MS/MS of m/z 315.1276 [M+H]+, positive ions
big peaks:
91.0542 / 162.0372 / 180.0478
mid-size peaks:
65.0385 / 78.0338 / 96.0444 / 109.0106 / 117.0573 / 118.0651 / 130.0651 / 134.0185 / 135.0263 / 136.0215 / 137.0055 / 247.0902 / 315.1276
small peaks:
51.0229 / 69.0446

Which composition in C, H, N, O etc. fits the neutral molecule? C16H18N4OS. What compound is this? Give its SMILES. O=C(CC(c1ccsc1)n1cccc1)NCCn1ccnc1. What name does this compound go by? EiM08-39310. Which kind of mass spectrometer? Orbitrap ID-X, MSn scans merged into one pseudo-MS2. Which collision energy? stepped or merged NCE 20/30/40/60.
